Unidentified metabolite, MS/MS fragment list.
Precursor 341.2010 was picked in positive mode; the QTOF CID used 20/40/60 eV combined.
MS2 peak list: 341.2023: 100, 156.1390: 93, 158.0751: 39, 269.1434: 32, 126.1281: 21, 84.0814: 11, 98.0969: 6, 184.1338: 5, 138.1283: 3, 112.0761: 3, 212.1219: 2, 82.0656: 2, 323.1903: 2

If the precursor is [M+H]+, then M = 341.2010 - 1.0073 = 340.1937 Da.
Taking C16H28N4O2S from the 33 candidates at 10 ppm (+1.3 ppm error, RDBE 5).
Consistent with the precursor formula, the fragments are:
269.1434 C12H21N4OS+, loss of C4H8O
158.0751 C6H12N3S+, loss of C10H17NO2
156.1390 C9H18NO+, loss of C7H11N3OS
126.1281 C8H16N+, loss of C8H13N3O2S
84.0814 C5H10N+, loss of C11H19N3O2S
Here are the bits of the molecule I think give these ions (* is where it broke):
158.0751 *Nc1nnc(C(C)(C)C)s1
156.1390 *CN1CC(C)(C)OC(C)(C)C1
Compound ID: N-(5-tert-butyl-1,3,4-thiadiazol-2-yl)-2-(2,2,6,6-tetramethylmorpholin-4-yl)acetamide; molecular formula C16H28N4O2S; SMILES C1N(CC(=O)Nc2nnc(C(C)(C)C)s2)CC(C)(C)OC1(C)C
